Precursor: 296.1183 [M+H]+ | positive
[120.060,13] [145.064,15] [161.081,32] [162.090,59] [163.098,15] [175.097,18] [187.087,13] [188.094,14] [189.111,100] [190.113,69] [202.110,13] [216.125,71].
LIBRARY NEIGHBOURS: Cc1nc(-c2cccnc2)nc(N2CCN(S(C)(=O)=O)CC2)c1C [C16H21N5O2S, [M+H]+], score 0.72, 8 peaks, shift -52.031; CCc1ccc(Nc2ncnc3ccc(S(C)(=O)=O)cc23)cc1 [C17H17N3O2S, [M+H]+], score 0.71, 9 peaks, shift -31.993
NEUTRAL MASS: 295.1103
FORMULA: C12H17N5O2S
FRAGMENTS: 216.125 C11H14N5+, 202.110 C10H12N5+, 188.094 C9H10N5+, 175.097 C9H11N4+, 163.098 C8H11N4+, 161.081 C8H9N4+
SMILES: CCCc1cc(N2CC(S(C)(=O)=O)C2)n2ncnc2n1
INSTRUMENT: Bruker timsTOF Pro 2
COLLISION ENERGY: 40 eV
CCS: 170.8
